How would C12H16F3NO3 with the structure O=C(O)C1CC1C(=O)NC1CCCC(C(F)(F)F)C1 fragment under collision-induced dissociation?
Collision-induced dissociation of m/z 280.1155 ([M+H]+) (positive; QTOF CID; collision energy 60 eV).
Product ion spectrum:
65.0199 | 65 C2H3F2+; 67.0547 | 78 C5H7+; 77.0200 | 126 C3H3F2+; 79.0545 | 62 C6H7+; 83.0293 | 124 C5H4F+; 84.0440 | 69 C4H6NO+; 85.0445 | 86 C5H6F+; 91.0548 | 401; 94.0288 | 482 C5H4NO+; 95.0296 | 331; 96.0371 | 104 C6H5F+; 103.0354 | 163 C5H5F2+; 109.0449 | 1000 C7H6F+; 111.0607 | 617 C7H8F+; 112.0393 | 205 C5H6NO2+; 131.0658 | 65 C7H9F2+
Collision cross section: 161.1
